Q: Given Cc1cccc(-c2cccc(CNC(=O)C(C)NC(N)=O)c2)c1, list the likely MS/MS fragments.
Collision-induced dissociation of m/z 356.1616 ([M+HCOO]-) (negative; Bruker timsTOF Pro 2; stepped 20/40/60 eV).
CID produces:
over 30% at m/z 267.151 [C17H19N2O-].
5 to 30% at m/z 167.086 [C13H11-],310.157 [C18H20N3O2-].
CCS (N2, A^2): 188.6
